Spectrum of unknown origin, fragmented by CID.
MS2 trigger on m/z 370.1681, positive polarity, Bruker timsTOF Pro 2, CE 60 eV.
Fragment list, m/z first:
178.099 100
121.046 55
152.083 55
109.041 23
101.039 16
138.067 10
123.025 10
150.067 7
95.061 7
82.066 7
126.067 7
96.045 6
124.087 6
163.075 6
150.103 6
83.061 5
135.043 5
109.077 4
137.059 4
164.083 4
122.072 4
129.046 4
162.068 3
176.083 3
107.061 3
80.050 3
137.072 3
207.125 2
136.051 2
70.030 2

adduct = [M+H]+
formula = C19H20FN5O2
name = 2-(4-{[5-(2-fluorophenyl)-1,3-oxazol-2-yl]methyl}piperazin-1-yl)-4-methoxypyrimidine
smiles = COc1ccnc(N2CCN(Cc3ncc(-c4ccccc4F)o3)CC2)n1
